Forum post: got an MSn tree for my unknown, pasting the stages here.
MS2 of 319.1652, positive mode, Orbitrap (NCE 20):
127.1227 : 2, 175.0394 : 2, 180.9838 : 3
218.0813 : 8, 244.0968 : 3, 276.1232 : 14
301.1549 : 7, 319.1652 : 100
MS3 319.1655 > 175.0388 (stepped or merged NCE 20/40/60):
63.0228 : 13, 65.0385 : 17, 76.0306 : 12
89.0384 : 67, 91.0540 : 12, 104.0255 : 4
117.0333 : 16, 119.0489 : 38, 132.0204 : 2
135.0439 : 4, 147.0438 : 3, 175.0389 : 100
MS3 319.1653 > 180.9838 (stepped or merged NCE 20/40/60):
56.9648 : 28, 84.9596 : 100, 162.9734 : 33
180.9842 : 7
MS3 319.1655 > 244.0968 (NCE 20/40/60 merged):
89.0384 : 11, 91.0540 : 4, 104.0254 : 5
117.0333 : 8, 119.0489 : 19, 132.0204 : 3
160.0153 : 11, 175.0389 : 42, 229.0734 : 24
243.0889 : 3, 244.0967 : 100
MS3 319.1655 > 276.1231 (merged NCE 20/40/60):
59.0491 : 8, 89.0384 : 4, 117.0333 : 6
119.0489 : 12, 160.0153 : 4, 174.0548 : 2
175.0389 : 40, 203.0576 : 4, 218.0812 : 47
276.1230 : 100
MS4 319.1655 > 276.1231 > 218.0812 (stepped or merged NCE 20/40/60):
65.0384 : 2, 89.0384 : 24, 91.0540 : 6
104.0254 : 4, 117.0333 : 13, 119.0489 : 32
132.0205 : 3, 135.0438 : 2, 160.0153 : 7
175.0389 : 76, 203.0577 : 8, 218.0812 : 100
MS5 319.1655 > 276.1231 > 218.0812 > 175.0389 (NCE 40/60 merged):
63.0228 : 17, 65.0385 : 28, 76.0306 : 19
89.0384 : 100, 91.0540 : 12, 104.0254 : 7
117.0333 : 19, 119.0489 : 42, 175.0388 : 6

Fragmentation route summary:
C17H23N2O4+ -(C7H16N2O)-> C10H7O3+
C17H23N2O4+ -(C3H9NO)-> C14H14NO3+
C17H23N2O4+ -(C2H5N)-> C15H18NO4+ -(C3H6O)-> C12H12NO3+ -(C2H5N)-> C10H7O3+
adduct	[M+H]+
formula	C17H22N2O4
smiles	COc1cccc2cc(C(=O)N3CCN(CC(C)O)CC3)oc12
